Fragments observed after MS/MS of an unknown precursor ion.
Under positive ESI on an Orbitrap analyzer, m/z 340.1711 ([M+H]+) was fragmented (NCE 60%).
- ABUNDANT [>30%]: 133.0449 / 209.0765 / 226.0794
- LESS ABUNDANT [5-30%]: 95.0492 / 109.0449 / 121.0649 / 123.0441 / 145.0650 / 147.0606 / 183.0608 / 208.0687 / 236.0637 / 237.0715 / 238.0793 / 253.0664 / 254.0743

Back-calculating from [M+H]+, 340.1711 - 1.0073 yields a neutral mass of 339.1638 Da.
The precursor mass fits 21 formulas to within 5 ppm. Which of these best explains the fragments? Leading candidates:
C15H30ClNO3S +1.0 ppm, 46%
C21H22FNO2 +1.1 ppm, 100%
C14H30NO4PS +1.5 ppm, 50%
C18H23F2NO3 -2.3 ppm, 54%
C16H23ClFN5 +3.6 ppm, 54%
C21H22FNO2 was retained as the molecular formula: +1.1 ppm, RDBE 11, best fragment agreement.
The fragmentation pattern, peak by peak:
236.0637 C16H9FO+, loss of C5H14NO
226.0794 C15H11FO+, loss of C6H12NO
209.0765 C15H10F+, loss of C6H13NO2
208.0687 C15H9F+, loss of C6H14NO2
183.0608 C13H8F+, loss of C8H15NO2
133.0449 C9H6F+, loss of C12H17NO2
123.0441 C7H7O2+, loss of C14H16FN
121.0649 C8H9O+, loss of C13H14FNO
109.0449 C7H6F+, loss of C14H17NO2; fluorobenzyl
With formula C21H22FNO2, the structure that explains the spectrum is COc1ccc2c(c1)C(c1ccc(F)cc1)=C(CN1CCCC1)CO2.
